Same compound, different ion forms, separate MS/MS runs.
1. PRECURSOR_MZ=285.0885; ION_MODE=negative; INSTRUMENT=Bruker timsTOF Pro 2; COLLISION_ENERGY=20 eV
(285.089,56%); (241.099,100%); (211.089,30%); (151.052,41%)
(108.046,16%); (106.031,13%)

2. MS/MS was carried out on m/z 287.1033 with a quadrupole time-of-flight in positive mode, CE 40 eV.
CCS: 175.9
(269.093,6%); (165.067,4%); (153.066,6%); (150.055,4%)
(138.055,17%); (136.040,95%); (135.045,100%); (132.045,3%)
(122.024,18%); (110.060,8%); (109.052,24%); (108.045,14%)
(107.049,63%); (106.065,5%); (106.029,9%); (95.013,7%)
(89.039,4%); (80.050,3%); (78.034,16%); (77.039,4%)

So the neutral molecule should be 286.0958 from 285.0885 as [M-H]-; 286.0960 from 287.1033 as [M+H]+.
{"formula": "C15H14N2O4", "fragments": "from the [M+H]+ precursor, 136.040 C7H6NO2+; 135.045 C8H7O2+; 122.024 C6H4NO2+; 109.052 C6H7NO+; 107.049 C7H7O+", "smiles": "COc1ccc(C(=O)NCc2ccc(C(=O)O)cc2)cn1"}
